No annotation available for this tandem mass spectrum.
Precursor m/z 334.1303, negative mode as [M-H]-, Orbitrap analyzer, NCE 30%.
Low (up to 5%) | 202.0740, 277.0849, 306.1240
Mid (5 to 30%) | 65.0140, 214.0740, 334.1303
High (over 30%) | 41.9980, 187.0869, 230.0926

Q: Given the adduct [M-H]-, what is the neutral mass? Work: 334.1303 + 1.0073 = 335.1376 Da.
5 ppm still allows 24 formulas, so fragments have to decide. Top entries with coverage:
C10H21N7O4S 0.0 ppm, 100%
C18H17N5O2 -1.9 ppm, 100%
C13H17F4N5O +1.9 ppm, 92%
C9H19FN9O2P -2.3 ppm, 100%
C10H19ClFN9O -2.8 ppm, 100%
Tied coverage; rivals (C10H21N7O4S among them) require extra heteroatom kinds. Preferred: C18H17N5O2, -1.9 ppm, RDBE 13.
Fragments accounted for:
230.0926 C12H12N3O2-, loss of C6H4N2
187.0869 C11H11N2O-, loss of C7H5N3O
65.0140 C3HN2-, loss of C15H15N3O2
41.9980 CNO-, loss of C17H16N4O; cyanate
Substructures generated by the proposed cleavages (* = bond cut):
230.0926 *NC(=O)c1cc(-c2cccc(OCC)c2)n[nH]1
187.0869 *c1cc(-c2cccc(OCC)c2)n[nH]1
65.0140 *c1cc(*)[nH]n1
Answer: 3-(3-ethoxyphenyl)-N'-(3-pyridinylmethylene)-1H-pyrazole-5-carbohydrazide; C18H17N5O2; CCOc1cccc(-c2cc(C(=O)NN=Cc3cccnc3)[nH]n2)c1
